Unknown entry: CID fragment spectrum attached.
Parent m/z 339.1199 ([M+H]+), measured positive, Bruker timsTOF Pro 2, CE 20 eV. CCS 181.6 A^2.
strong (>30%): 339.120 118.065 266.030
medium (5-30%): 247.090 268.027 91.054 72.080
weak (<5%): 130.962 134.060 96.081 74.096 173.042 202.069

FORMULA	C16H22N2O2S2
NAME	N-({4-[(diethylamino)methyl]phenyl}methyl)thiophene-2-sulfonamide
SMILES	CCN(CC)Cc1ccc(CNS(=O)(=O)c2cccs2)cc1
